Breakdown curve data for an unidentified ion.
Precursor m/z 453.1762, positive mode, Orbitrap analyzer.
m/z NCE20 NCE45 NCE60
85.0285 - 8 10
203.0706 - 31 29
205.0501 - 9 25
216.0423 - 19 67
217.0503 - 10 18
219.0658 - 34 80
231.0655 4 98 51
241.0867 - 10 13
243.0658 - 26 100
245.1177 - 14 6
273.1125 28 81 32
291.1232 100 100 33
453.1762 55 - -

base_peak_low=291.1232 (C16H19O5+); base_peak_high=243.0658 (C14H11O4+)
ADDUCT	[M+H]+
FRAGMENTS	291.1232 C16H19O5+, 273.1125 C16H17O4+, 245.1177 C15H17O3+, 243.0658 C14H11O4+, 241.0867 C15H13O3+, 231.0655 C13H11O4+, 219.0658 C12H11O4+, 217.0503 C12H9O4+
FORMULA	C22H28O10
NP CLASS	Polyketides; Chromanes
SMILES	COc1c2c(cc3oc(C)cc(=O)c13)OC(C(C)(C)OC1OC(CO)C(O)C(O)C1O)C2
NAME	5-O-Methylvisammioside
MAIN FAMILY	Apiaceae
